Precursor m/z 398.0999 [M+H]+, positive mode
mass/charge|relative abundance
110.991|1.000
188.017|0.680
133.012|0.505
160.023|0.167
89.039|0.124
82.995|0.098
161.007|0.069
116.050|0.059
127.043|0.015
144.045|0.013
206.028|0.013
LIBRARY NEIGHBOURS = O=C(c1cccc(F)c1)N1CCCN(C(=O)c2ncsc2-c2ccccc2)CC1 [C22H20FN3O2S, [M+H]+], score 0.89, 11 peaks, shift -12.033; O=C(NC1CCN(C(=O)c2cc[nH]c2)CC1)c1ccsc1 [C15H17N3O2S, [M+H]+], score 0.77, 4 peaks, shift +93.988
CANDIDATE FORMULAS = C20H19N3O2S2 (+1.9 ppm), C11H25ClFN3O5S2 (+4.5 ppm), C12H26ClFNO6PS (+8.9 ppm); 179 CHNOPSFCl formulas within 10 ppm
FORMULA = C20H19N3O2S2
SMILES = O=C(c1ccsc1)N1CCCN(C(=O)c2ncsc2-c2ccccc2)CC1
INSTRUMENT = Bruker timsTOF Pro 2
COLLISION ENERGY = 60 eV
CCS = 189.5
